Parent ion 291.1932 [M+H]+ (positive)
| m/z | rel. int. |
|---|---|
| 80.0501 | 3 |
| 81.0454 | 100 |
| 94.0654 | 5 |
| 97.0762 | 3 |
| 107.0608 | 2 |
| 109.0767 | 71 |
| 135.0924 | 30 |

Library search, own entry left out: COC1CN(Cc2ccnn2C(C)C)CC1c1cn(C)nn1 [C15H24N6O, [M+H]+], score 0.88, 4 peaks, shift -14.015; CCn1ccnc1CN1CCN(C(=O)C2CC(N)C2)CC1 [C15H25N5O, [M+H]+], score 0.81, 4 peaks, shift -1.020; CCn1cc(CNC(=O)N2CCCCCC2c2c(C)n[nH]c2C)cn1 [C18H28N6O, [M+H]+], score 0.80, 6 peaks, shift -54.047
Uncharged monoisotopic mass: 290.1855
Give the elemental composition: C14H22N6O
Assign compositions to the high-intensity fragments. 135.0924 C8H11N2+, 109.0767 C6H9N2+, 81.0454 C4H5N2+
Can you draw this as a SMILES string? CCn1cncc1CN1CC(OC)C(c2cn(C)nn2)C1
Which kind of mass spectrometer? Bruker timsTOF Pro 2
Which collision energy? 60 eV
Collision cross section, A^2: 169.8
